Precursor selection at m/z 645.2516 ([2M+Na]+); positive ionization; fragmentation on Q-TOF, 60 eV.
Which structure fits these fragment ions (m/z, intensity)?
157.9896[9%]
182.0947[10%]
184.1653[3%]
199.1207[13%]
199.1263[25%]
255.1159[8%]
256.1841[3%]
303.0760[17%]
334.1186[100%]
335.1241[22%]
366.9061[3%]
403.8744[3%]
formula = C14H21N3O3S
fragments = 255.1159 C12H19N2O2S+; 199.1207 C11H16N2Na+; 182.0947 C11H13NNa+; 157.9896 C5H4NO3S+
rdbe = 6
smiles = CNS(=O)(=O)CC(=O)N1CC(CN)C(c2ccccc2)C1
